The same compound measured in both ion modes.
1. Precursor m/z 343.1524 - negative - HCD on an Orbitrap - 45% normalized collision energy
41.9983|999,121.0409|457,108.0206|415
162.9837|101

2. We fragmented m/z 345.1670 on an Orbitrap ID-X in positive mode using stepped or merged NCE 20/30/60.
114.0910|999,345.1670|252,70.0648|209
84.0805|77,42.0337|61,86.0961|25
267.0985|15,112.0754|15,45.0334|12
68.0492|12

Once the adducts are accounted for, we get 344.1597 from 343.1524 as [M-H]-; 344.1597 from 345.1670 as [M+H]+.
formula	C16H20N6O3
fragments	from the [M+H]+ precursor, 114.0910 C6H12NO+; 84.0805 C5H10N+; 70.0648 C4H8N+; 42.0337 C2H4N+
smiles	NC(=O)c1ccc(C(=O)Nc2cnn(CCN3CCOCC3)c2)nc1
